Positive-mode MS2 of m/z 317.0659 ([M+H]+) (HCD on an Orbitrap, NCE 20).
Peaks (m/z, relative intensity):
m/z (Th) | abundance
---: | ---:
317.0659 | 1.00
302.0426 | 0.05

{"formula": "C16H12O7", "precursor_ion": "C16H13O7+", "neutral_losses": "CH3 (a methyl radical) to 302.0426", "np_class": "Shikimates and Phenylpropanoids; Flavonoids; Flavonols", "smiles": "COc1c(-c2ccc(O)c(O)c2)oc2cc(O)cc(O)c2c1=O", "name": "3-O-Methylquercetin", "reported_from": "Cistus laurifolius, Vitex polygama, Vellozia streptophylla and 64 more"}
